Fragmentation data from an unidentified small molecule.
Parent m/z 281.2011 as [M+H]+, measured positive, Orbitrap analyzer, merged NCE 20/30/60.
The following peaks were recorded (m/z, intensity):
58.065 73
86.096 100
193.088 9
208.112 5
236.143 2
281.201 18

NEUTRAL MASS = 280.1939
PRECURSOR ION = C19H25N2+
FRAGMENTS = 208.112 C15H14N+; 193.088 C14H11N+; 86.096 C5H12N+; 58.065 C3H8N+
DIAGNOSTIC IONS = 58.065 = dimethyliminium
FORMULA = C19H24N2
RDBE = 9
CLASS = Dibenzazepines
GROUPS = tertiary amine, aniline nitrogen, benzene ring
SMILES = CN(C)CCCN1c2ccccc2CCc2ccccc21
NAME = imipramine
